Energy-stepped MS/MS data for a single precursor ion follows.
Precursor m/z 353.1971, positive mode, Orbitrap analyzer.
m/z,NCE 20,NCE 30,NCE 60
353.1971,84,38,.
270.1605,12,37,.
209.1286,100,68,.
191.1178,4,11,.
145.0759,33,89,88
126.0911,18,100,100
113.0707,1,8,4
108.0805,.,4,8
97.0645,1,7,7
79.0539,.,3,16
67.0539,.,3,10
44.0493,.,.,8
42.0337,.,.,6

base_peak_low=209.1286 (C11H17N2O2+); base_peak_high=126.0911 (C7H12NO+)
Q: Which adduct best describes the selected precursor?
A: [M+H]+
Q: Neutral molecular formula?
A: C20H24N4O2
Q: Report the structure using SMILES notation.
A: Cc1cc(CNC2CC(Cn3ccnc3-c3ccccc3)CC2O)no1
